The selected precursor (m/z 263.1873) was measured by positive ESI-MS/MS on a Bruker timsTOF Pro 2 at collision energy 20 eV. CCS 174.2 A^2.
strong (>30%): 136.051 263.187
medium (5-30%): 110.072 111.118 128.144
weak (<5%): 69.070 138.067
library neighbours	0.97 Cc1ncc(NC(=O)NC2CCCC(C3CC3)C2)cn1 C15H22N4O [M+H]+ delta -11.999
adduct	[M+H]+
candidate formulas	C11H23FN4O2 (-1.8 ppm), C14H22N4O (+2.5 ppm), C14H30S2 (+4.3 ppm), C13H27ClN2O (-4.5 ppm); 7 CHNOPSFCl formulas within 10 ppm
formula	C14H22N4O
fragments	136.051 C6H6N3O+, 128.144 C8H18N+, 110.072 C5H8N3+
name	1-(cycloheptylmethyl)-3-(2-methylpyrimidin-5-yl)urea
smiles	C1CCCC(CNC(=O)Nc2cnc(C)nc2)CC1
